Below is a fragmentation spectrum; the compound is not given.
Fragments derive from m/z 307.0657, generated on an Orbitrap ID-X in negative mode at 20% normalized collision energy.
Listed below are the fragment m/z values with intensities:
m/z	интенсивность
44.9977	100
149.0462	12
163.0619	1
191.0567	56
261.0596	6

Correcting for [M+HCOO]-, the parent compound comes out at 307.0657 - 44.9982 = 262.0675 Da.
Candidates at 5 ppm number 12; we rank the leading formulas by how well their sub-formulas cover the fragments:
C11H15FO4S 0.0 ppm, 100%
C9H9F3N4O2 -1.0 ppm, 100%
C8H13F3O6 +4.1 ppm, 100%
C9H9F3N4O2 and C8H13F3O6 explain the fragments about equally well. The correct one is C9H9F3N4O2 (-1.0 ppm, RDBE 6).
With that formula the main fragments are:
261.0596 C9H8F3N4O2-, loss of formic acid from the adduct (CH2O2)
191.0567 C8H7N4O2-, loss of C2H3F3O2
149.0462 C6H5N4O-, loss of C4H5F3O3
Product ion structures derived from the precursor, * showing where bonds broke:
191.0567 *C(O)Cn1cnc2c(cnn2C)c1=O
149.0462 *n1cnc2c(cnn2C)c1=O
This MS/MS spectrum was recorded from Cn1ncc2c(=O)n(CC(O)C(F)(F)F)cnc21, which has the formula C9H9F3N4O2.
